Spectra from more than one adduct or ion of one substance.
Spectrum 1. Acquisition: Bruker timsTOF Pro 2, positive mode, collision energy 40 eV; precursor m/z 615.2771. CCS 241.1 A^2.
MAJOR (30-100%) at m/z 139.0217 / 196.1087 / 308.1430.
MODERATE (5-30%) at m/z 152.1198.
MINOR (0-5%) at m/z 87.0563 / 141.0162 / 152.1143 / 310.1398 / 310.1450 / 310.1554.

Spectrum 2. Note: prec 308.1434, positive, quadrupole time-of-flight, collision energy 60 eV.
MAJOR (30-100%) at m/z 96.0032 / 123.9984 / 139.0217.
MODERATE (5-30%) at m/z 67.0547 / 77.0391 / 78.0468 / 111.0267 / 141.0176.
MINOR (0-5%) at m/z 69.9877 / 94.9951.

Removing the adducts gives 307.1349 from 615.2771 as [2M+H]+, 307.1361 from 308.1434 as [M+H]+.
{"formula": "C15H21N3O2S", "fragments": "from the [2M+H]+ precursor, 308.1430 C15H22N3O2S+, 196.1087 C9H14N3O2+, 152.1198 C8H14N3+, 139.0217 C7H7OS+", "smiles": "CCc1ccc(C(=O)N2CCC(N3CCNC3=O)CC2)s1"}
